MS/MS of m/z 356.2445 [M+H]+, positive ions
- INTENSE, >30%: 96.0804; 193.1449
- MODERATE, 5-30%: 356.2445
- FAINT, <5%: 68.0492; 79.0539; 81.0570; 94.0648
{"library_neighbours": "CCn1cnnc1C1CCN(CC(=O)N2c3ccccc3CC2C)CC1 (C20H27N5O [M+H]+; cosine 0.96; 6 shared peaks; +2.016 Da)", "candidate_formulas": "C20H29N5O (0.0 ppm), C12H31ClFN9 (-0.8 ppm), C12H33N7O3S (+1.9 ppm), C19H33NO5 (+3.8 ppm), C18H34N3O2P (-4.6 ppm); 10 CHNOPSFCl formulas within 5 ppm", "formula": "C20H29N5O", "smiles": "C1CC(c2nncn2CC)CCN1CC(=O)N(c1ccccc1)C(C)C", "instrument": "Orbitrap ID-X", "collision_energy": "stepped or merged NCE 20/30/45/60"}
